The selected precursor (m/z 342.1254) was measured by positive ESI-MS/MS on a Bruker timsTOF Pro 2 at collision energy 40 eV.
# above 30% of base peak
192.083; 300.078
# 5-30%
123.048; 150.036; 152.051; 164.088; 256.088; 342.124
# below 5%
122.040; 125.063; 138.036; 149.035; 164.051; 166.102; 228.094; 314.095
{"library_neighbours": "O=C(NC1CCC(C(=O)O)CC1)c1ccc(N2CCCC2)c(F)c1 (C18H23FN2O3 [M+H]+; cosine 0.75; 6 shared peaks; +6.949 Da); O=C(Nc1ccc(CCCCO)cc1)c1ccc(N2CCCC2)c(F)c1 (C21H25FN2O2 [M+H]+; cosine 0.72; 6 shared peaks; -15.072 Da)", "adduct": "[M+H]+", "candidate_formulas": "C12H24ClN3O4S (+1.5 ppm), C18H16FN3O3 (+1.6 ppm), C13H25ClNO5P (+6.6 ppm), C14H22ClF2NO4 (-7.1 ppm), C16H16ClN7 (+7.5 ppm); 63 CHNOPSFCl formulas within 10 ppm", "formula": "C18H16FN3O3", "name": "3-fluoro-N-(2-oxo-2,3-dihydro-1,3-benzoxazol-5-yl)-4-(pyrrolidin-1-yl)benzamide", "smiles": "O=C(Nc1ccc2oc(=O)[nH]c2c1)c1ccc(N2CCCC2)c(F)c1"}
